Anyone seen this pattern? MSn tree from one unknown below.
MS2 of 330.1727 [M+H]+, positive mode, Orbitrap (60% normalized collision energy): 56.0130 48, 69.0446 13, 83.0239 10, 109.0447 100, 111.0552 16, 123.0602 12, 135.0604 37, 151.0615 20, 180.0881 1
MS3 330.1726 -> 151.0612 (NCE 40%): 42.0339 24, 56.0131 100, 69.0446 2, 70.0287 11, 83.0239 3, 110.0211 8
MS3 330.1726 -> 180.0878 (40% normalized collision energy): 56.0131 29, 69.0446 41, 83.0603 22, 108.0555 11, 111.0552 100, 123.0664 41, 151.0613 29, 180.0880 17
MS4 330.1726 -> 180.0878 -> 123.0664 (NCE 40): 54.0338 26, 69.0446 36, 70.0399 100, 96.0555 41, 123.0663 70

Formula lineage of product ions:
C17H21FN5O+ -(C11H14FN)-> C6H7N4O+
C17H21FN5O+ -(C10H11F)-> C7H10N5O+ -(C2H3NO)-> C5H7N4+
Formula: C17H20FN5O
Best-matching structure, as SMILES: O=C(NCC1(Cc2ccc(F)cc2)CC1)N1CCn2ncnc2C1
